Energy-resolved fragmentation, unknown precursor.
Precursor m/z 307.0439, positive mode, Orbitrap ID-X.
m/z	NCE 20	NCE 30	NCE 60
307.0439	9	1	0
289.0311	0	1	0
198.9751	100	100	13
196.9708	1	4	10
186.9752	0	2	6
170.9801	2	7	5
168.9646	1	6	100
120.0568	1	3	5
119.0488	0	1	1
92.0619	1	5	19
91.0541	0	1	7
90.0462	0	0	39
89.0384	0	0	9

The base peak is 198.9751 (C8H8BrO+) when the collision energy is low and 168.9646 (C7H6Br+) when it is high.
{"adduct": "[M+H]+", "formula": "C14H15BrN2O", "smiles": "COc1ccc(Br)cc1CNCc1ccncc1"}
